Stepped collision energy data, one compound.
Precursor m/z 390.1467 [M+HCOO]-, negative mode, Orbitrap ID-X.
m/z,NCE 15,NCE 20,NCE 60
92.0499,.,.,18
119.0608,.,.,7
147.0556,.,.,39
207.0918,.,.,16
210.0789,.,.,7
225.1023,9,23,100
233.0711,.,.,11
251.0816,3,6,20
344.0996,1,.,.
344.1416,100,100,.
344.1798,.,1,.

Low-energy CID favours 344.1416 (C21H18N3O2-), whereas high-energy CID favours 225.1023 (C14H13N2O-).
Question: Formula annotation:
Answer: C21H19N3O2
Question: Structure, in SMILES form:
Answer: Cc1cc(NC(=O)Nc2ccccc2)ccc1NC(=O)c1ccccc1
Question: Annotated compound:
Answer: N-{4-[(anilinocarbonyl)amino]-2-methylphenyl}benzamide
